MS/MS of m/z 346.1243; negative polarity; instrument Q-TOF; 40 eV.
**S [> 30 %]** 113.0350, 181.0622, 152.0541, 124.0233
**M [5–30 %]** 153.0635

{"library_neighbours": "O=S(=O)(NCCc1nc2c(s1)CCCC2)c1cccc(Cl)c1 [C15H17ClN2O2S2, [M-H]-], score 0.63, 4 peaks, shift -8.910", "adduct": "[M-H]-", "neutral_mass": "347.1304", "formula": "C17H21N3O3S", "groups": "amide; furan; thiazole", "smiles": "s1c(CCNC(=O)C(C)NC(=O)c2ccoc2)nc2c1CCCC2"}
